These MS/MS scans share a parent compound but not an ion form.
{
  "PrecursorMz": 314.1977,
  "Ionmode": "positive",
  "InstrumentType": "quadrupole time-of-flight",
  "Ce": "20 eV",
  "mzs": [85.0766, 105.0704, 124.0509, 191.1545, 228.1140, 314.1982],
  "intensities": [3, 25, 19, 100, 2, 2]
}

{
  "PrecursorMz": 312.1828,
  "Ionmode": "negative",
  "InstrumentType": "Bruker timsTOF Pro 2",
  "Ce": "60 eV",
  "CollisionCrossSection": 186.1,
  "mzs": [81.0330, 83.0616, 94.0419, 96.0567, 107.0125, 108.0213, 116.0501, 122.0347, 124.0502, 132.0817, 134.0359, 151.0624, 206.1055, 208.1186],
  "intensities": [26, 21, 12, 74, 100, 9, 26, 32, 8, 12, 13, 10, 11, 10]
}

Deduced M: 313.1904 from 314.1977 as [M+H]+; 313.1901 from 312.1828 as [M-H]-.
Neutral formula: C17H23N5O. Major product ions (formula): from the [M-H]- precursor, 122.0347 C5H4N3O-, 116.0501 C8H6N-, 107.0125 C4HN3O-, 96.0567 C4H6N3-, 81.0330 C5H5O-. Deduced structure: c1ccc(CN2CCN(C(=O)Nc3ccnn3C)CC2)c(C)c1.
